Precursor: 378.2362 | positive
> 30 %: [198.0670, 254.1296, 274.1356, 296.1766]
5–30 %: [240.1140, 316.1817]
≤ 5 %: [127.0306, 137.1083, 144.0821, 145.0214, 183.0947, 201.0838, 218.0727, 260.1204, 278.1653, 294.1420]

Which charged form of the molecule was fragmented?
[M+H]+
Molecule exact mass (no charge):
377.2279
Formula:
C21H29F2N3O
Deduced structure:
CC(C)Cn1cc(C(F)F)c(C(=O)Nc2c(C(C)C)cccc2C(C)C)n1
Which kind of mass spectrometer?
Bruker timsTOF Pro 2
CE:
40 eV
Collision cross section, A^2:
191.7
